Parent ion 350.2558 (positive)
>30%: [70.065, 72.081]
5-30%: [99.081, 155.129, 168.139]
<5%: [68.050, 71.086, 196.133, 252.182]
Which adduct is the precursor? [M+H]+
Formulas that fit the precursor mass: C18H31N5O2 (+2.1 ppm), C13H32ClN9 (+4.6 ppm), C13H29F2N9 (-8.2 ppm); 12 CHNOPSFCl formulas within 10 ppm
Which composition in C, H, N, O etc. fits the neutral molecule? C18H31N5O2
Give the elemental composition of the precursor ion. C18H32N5O2+
Assigned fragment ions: 168.139 C10H18NO+; 155.129 C7H15N4+; 99.081 C6H11O+; 72.081 C4H10N+; 70.065 C4H8N+
Informative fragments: 70.065 = pyrrolinium (proline/pyrrolidine immonium)
Degrees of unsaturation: 6
Q: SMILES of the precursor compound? CN(C)CCn1ccc(NC(=O)C2CCCN2C(=O)CC(C)(C)C)n1
Instrument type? Bruker timsTOF Pro 2
Which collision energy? 40 eV
Collision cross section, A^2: 190.1
